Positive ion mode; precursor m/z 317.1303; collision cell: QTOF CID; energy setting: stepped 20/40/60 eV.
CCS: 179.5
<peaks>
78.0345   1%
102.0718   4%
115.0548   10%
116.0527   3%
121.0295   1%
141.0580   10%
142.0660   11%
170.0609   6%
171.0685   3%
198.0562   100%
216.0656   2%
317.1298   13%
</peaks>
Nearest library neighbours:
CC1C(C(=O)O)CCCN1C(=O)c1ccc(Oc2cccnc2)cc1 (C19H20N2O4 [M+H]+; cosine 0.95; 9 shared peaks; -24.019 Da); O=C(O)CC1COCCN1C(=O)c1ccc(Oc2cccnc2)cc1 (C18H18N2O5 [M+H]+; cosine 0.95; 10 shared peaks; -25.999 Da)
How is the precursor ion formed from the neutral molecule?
[M+H]+
MolecularFormula:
C17H17FN2O3
Annotate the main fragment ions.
116.0527 C5H7FNO+; 115.0548 C6H8FO+; 102.0718 C5H9FN+
Canonical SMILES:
O=C(c1ccc(Oc2cccnc2)cc1)N1CC(F)CC1CO
Name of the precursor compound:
[(2S,4S)-4-fluoro-1-[4-(pyridin-3-yloxy)benzoyl]pyrrolidin-2-yl]methanol
